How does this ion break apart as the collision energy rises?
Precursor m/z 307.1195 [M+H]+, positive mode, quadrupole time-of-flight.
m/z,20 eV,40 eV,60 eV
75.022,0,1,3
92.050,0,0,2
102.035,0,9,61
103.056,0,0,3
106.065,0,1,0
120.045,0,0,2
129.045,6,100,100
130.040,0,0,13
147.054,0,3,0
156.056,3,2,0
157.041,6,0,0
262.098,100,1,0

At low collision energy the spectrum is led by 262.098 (C16H12N3O+); at high energy, 129.045 (C8H5N2+) takes over.
Anyone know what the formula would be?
C17H14N4O2
Chemical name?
2-phenyl-2-[(quinoxalin-2-yl)formamido]acetamide
Predicted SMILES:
NC(=O)C(NC(=O)c1cnc2ccccc2n1)c1ccccc1
